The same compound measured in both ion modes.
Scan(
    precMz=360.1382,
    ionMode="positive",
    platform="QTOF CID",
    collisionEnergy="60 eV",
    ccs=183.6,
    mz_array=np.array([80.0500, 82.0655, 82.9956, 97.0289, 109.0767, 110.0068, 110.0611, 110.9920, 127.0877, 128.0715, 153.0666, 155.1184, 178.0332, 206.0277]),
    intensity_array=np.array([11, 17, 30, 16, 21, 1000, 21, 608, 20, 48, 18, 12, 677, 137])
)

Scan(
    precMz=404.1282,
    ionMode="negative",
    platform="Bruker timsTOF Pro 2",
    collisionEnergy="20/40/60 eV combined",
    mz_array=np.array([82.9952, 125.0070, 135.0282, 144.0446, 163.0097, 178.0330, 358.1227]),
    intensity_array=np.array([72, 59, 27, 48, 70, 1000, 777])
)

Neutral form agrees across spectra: 359.1309 from 360.1382 as [M+H]+; 359.1300 from 404.1282 as [M+HCOO]-.
Q: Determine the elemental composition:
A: C18H21N3O3S
Q: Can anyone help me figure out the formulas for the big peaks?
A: from the [M+HCOO]- precursor, 358.1227 C18H20N3O3S-; 178.0330 C9H8NOS-; 163.0097 C8H5NOS-; 82.9952 C4H3S-
Q: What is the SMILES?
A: Cc1oc(-c2ccsc2)nc1CC(=O)N1CC(NC(=O)C2CCC2)C1
